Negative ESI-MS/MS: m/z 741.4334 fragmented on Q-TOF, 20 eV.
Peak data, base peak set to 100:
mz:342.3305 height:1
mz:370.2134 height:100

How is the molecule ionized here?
[2M-H]-
Which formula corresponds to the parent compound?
C21H29N3O3
